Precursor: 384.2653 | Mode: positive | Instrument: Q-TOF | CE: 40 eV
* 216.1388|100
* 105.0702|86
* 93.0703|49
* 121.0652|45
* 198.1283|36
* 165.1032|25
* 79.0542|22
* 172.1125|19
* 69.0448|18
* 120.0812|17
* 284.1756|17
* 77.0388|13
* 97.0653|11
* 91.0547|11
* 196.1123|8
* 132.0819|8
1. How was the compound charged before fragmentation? [M+H]+
2. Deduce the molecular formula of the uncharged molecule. C23H33N3O2
3. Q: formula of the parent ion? C23H34N3O2+
4. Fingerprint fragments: 77.0388 = phenyl
5. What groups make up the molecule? alcohol, secondary amine, benzene ring, pyrazole
6. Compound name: rac-(1R,2R)-2-[({2-[(cyclohexyloxy)methyl]phenyl}methyl)amino]-4-[(1H-pyrazol-1-yl)methyl]cyclopentan-1-ol
7. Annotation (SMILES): OC1CC(Cn2cccn2)CC1NCc1ccccc1COC1CCCCC1
